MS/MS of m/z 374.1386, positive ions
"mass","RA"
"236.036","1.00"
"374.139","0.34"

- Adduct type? [M+Na]+
- Neutral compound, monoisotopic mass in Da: 351.1504
- Candidate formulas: C18H25NO4S (-3.0 ppm), C14H18F5N5 (+3.3 ppm), C10H25Cl2F2N7 (-6.5 ppm), C13H20F3N5O3 (-7.0 ppm); 50 CHNOPSFCl formulas within 10 ppm
- Which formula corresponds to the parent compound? C18H25NO4S
- Formula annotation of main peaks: 236.036 C9H11NNaO3S+
- Give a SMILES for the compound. COCc1ccccc1S(=O)(=O)N1CC2(CCOCC2)C1C1CC1
- Instrument: Bruker timsTOF Pro 2
- Collision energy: 20 eV
- Collision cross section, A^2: 269.7
